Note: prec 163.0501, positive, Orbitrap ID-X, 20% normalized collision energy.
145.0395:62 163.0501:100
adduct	[M+H]+
formula	C8H6N2O2
fragments	145.0395 C8H5N2O+
name	Indazole-3-carboxylic acid
smiles	O=C(O)c1n[nH]c2ccccc12
